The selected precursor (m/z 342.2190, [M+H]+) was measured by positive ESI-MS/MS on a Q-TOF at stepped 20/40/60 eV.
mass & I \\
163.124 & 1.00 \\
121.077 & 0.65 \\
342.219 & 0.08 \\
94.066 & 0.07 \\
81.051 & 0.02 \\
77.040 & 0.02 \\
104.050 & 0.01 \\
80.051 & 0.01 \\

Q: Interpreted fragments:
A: 163.124 C10H15N2+, 121.077 C7H9N2+, 94.066 C6H8N+
Q: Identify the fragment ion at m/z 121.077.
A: C7H9N2+
Q: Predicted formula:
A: C20H27N3O2
Q: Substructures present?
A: amide, benzene ring, pyrazole
Q: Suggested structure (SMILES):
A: CCOc1ccc(CC(=O)NC2CCCc3cn(C(C)C)nc32)cc1
Q: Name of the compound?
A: 2-(4-ethoxyphenyl)-N-[2-(propan-2-yl)-4,5,6,7-tetrahydro-2H-indazol-7-yl]acetamide
